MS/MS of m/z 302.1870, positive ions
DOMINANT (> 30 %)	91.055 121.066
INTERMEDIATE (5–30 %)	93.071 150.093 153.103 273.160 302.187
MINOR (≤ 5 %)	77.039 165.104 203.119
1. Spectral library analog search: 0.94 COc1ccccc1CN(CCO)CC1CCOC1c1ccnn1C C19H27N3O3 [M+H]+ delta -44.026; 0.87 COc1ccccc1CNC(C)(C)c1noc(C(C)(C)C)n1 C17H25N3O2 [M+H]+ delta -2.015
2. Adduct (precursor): [M+H]+
3. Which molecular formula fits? C17H23N3O2
4. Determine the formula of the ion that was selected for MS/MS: C17H24N3O2+
5. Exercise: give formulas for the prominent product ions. 273.160 C16H21N2O2+, 153.103 C8H13N2O+, 121.066 C8H9O+, 93.071 C7H9+, 91.055 C7H7+
6. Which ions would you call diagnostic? 91.055 = benzyl/tropylium
7. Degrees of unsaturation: 8
8. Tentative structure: COc1ccccc1CNCC1CCOC1c1ccnn1C
9. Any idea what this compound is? [(2-methoxyphenyl)methyl]({[(2R,3S)-2-(1-methyl-1H-pyrazol-5-yl)oxolan-3-yl]methyl})amine
10. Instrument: Bruker timsTOF Pro 2
11. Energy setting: stepped 20/40/60 eV
12. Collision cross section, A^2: 168.6
